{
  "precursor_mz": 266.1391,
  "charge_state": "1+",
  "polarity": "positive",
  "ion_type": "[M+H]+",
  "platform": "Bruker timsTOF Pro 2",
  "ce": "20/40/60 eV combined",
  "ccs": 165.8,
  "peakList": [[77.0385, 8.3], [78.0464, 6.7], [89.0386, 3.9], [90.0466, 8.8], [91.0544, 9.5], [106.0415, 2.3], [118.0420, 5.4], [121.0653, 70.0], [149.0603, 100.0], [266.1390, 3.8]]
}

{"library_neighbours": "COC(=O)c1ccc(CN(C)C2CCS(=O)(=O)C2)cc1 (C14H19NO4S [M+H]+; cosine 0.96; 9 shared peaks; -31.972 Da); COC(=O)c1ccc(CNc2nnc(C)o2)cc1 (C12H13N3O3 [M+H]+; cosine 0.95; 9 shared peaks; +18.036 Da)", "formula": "C14H19NO4", "fragments": "149.0603 C9H9O2+, 121.0653 C8H9O+, 91.0544 C7H7+, 90.0466 C7H6+, 77.0385 C6H5+", "diagnostic_ions": "91.0544 = benzyl/tropylium; 77.0385 = phenyl", "smiles": "CCOCC(=O)N(C)Cc1ccc(C(=O)OC)cc1"}
